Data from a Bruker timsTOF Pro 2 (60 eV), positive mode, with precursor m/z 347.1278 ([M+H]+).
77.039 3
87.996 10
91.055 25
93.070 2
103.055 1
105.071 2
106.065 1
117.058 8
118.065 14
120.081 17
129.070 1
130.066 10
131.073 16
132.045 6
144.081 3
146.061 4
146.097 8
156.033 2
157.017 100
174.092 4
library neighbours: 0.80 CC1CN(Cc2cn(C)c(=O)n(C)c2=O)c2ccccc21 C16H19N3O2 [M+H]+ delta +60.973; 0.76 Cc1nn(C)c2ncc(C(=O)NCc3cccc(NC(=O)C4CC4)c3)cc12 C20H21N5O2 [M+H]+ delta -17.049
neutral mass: 346.1197
formula: C17H19ClN4O2
fragments: 157.017 C6H6ClN2O+, 146.097 C10H12N+, 131.073 C9H9N+, 130.066 C9H8N+, 120.081 C8H10N+, 118.065 C8H8N+, 117.058 C8H7N+, 91.055 C7H7+
smiles: c1cc(N2CCC(NC(=O)c3nn(C)c(C)c3Cl)C2=O)ccc1C
name: 4-chloro-1,5-dimethyl-N-[1-(4-methylphenyl)-2-oxopyrrolidin-3-yl]-1H-pyrazole-3-carboxamide
